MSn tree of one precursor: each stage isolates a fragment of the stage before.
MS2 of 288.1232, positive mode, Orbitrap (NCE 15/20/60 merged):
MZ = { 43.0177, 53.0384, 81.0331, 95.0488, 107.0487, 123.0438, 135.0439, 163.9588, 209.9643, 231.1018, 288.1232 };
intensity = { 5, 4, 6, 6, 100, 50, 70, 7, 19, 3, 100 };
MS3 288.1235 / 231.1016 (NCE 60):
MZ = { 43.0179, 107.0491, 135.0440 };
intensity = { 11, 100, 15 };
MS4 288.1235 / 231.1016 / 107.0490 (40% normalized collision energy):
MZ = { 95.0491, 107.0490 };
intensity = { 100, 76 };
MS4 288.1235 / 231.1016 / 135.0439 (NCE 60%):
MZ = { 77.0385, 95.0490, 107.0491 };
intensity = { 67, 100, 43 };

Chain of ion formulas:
C16H18NO4+, minus C2H3NO gives C14H15O3+, minus C7H8O2 gives C7H7O+
C16H18NO4+, minus C2H3NO gives C14H15O3+, minus C6H8O gives C8H7O2+
Question: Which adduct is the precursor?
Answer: [M+H]+
Question: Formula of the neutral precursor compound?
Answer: C16H17NO4
Question: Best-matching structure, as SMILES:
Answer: Cc1cc(C(=O)N(C)Cc2ccc(C(=O)O)cc2)c(C)o1
